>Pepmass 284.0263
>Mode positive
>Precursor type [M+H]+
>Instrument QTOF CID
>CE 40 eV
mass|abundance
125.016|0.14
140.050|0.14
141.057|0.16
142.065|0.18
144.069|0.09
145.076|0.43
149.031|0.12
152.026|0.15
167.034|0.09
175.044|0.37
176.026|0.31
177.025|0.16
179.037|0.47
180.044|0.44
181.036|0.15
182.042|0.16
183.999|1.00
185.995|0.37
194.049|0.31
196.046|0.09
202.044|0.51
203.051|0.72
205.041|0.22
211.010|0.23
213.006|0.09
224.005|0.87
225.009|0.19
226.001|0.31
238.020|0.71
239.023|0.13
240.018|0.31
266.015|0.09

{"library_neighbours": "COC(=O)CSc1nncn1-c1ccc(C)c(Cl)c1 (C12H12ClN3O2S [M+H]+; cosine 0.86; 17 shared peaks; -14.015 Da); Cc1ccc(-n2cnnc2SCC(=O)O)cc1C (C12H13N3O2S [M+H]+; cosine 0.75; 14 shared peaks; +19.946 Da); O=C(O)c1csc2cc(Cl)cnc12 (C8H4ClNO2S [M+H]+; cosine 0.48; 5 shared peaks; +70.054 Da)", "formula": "C11H10ClN3O2S", "neutral_losses": "H2O (water) to 266.015, CH2O2 (formic acid (or H2O + CO)) to 238.020, C2H4O2 (acetic acid) to 224.005", "rdbe": "8", "smiles": "c1nnc(SCC(=O)O)n1-c1ccc(C)c(Cl)c1", "name": "2-{[4-(3-chloro-4-methylphenyl)-4H-1,2,4-triazol-3-yl]sulfanyl}acetic acid"}
